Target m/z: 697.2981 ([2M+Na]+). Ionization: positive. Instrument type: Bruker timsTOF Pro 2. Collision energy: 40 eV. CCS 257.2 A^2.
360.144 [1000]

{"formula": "C18H19N5O2", "precursor_ion": "C36H38N10NaO4+"}
